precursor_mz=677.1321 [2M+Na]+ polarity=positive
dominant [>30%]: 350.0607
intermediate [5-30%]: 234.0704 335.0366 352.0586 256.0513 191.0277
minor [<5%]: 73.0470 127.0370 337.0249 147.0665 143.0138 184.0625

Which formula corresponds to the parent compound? C13H17N3O3S2
Parent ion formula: C26H34N6NaO6S4+
Which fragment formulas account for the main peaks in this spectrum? 256.0513 C11H11N3NaOS+
Name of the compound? N-[2-(ethanesulfonyl)ethyl]-3-(methylsulfanyl)imidazo[1,5-a]pyridine-1-carboxamide
What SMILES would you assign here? CSc1nc(C(=O)NCCS(=O)(=O)CC)c2ccccn12
Instrument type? Bruker timsTOF Pro 2
CE: 60 eV
CCS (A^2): 238.8
